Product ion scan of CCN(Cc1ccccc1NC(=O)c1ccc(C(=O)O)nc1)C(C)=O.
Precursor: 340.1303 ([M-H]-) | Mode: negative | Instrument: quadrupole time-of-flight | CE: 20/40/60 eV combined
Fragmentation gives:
INTENSE [above 30% of base peak] | 296.1411 [C17H18N3O2-] / 254.1311 [C15H16N3O-]
MODERATE [5-30%] | 86.0615 [C4H8NO-] / 78.0353 [C5H4N-] / 340.1312 [C18H18N3O4-]
FAINT [below 5%] | 149.0721 / 175.0871 [C10H11N2O-]
Collision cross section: 183.8
